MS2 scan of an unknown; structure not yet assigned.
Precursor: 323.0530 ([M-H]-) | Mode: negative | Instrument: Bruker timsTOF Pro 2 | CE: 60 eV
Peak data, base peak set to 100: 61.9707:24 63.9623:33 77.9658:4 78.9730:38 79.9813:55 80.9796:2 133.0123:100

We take [M-H]-, so the intact neutral weighs 323.0530 + 1.0073 = 324.0603 Da.
For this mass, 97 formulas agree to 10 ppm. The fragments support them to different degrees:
C14H16N2O3S2 +0.1 ppm, 100%
C12H18FO5PS +1.9 ppm, 100%
C8H17N6O2PS2 +3.3 ppm, 100%
C11H17FN2O4S2 -3.4 ppm, 100%
Candidate C14H16N2O3S2 preferred (+0.1 ppm, RDBE 8); candidates such as C12H18FO5PS achieve the same coverage only with more heteroatom kinds.
Subformula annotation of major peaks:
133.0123 C8H5S-, loss of C6H10N2O3S
79.9813 H2NO2S-, loss of C14H13NOS
78.9730 HNO2S-, loss of C14H14NOS
77.9658 NO2S-, loss of C14H15NOS
63.9623 O2S-, loss of C14H15N2OS
61.9707 NOS-, loss of C14H15NO2S
Structure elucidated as NS(=O)(=O)CC1CCN(C(=O)c2cc3ccccc3s2)C1; its formula is C14H16N2O3S2.
